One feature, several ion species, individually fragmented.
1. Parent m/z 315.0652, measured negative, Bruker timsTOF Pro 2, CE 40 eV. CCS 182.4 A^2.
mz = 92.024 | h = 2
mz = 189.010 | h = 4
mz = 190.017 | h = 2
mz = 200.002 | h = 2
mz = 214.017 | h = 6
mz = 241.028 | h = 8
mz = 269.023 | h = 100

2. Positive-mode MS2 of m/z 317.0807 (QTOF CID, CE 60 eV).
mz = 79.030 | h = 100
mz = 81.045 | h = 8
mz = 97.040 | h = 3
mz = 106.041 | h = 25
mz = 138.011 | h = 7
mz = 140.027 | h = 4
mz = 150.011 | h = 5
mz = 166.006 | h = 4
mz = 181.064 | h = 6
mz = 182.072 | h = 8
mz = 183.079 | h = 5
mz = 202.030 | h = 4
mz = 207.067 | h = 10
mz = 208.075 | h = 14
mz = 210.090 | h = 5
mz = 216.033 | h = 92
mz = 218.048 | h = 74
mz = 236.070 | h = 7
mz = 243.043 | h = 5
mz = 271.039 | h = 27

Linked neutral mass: 316.0725 from 315.0652 as [M-H]-; 316.0734 from 317.0807 as [M+H]+
Formula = C15H13ClN4O2
Fragments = from the [M+H]+ precursor, 271.039 C13H8ClN4O+, 243.043 C12H8ClN4+, 207.067 C12H7N4+
Smiles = CCOC(=O)Nc1c(-c2ccc(Cl)cc2)nc2ncccn12
Name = ethyl N-[2-(4-chlorophenyl)imidazo[1,2-a]pyrimidin-3-yl]carbamate
